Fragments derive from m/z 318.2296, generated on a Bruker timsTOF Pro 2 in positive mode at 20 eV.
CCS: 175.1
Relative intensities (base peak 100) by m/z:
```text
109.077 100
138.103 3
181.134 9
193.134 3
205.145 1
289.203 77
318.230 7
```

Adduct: [M+H]+
Possible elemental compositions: C17H27N5O (+2.4 ppm), C15H32N3O2P (-2.8 ppm), C16H32ClN3O (-3.4 ppm), C17H35NS2 (+3.9 ppm), C14H31N5OS (-8.2 ppm); 8 CHNOPSFCl formulas within 10 ppm
What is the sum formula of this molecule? C17H27N5O
Peak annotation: 289.203 C16H25N4O+, 193.134 C11H17N2O+, 181.134 C10H17N2O+, 109.077 C6H9N2+
2D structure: CCn1nccc1C1OCCCC1CNCc1c(C)cnn1C
